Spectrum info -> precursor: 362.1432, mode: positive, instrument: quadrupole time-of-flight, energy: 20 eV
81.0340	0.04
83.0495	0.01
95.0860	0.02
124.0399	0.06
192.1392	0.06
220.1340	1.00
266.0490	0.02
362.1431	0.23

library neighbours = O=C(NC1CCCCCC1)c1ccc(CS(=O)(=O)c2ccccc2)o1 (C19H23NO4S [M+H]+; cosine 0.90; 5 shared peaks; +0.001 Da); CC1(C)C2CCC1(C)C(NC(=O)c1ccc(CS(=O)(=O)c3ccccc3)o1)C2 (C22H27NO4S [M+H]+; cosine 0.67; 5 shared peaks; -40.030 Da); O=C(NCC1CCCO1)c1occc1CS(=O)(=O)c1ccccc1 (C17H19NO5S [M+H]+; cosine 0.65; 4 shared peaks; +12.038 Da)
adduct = [M+H]+
neutral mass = 361.1348
candidate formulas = C19H23NO4S (+3.2 ppm), C11H19N7O7 (+3.7 ppm), C14H23F4NO3S (+6.8 ppm); 79 CHNOPSFCl formulas within 10 ppm
formula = C19H23NO4S
fragments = 220.1340 C13H18NO2+, 192.1392 C12H18NO+, 124.0399 C6H6NO2+, 81.0340 C5H5O+
groups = amide, sulfone, benzene ring, furan
smiles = C1(NC(=O)c2ccc(CS(=O)(=O)c3ccccc3)o2)CCCCC1C
name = 5-[(benzenesulfonyl)methyl]-N-(2-methylcyclohexyl)furan-2-carboxamide
